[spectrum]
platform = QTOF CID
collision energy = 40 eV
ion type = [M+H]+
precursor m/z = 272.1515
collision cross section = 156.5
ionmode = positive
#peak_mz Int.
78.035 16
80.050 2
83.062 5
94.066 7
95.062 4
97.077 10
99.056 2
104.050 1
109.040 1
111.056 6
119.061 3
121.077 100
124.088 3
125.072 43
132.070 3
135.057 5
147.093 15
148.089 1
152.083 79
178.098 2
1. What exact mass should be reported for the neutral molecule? 271.1433
2. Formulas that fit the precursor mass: C14H17N5O (+3.4 ppm), C9H23FN3O3P (-6.9 ppm), C10H23ClFN3O2 (-7.6 ppm); 14 CHNOPSFCl formulas within 10 ppm
3. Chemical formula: C14H17N5O
4. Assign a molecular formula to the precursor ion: C14H18N5O+
5. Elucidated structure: Cn1ccnc(N2CCN(c3ccccn3)CC2)c1=O
6. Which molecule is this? 1-methyl-3-[4-(pyridin-2-yl)piperazin-1-yl]-1,2-dihydropyrazin-2-one
